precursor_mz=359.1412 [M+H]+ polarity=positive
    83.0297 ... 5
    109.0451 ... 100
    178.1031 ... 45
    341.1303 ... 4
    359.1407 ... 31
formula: C19H19FN2O4
fragments: 341.1303 C19H18FN2O3+; 178.1031 C11H13FN+; 109.0451 C7H6F+
diagnostic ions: 109.0451 = fluorobenzyl
smiles: O=C(O)c1cc(NC(=O)C2CCCN2Cc2ccc(F)cc2)ccc1O
instrument: Bruker timsTOF Pro 2
collision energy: 20/40/60 eV combined
ccs: 182.3
